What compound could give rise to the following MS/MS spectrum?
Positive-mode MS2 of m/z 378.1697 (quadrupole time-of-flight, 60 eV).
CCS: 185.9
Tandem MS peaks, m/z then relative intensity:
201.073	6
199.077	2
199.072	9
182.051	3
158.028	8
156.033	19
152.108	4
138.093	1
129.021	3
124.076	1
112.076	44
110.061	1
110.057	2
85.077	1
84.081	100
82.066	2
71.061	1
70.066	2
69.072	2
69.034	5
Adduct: [M+H]+
Formula: C18H24ClN5O2
Smiles: O=C(C1CCCN(C(=O)C2CC2)C1)N1CCN(c2ncncc2Cl)CC1
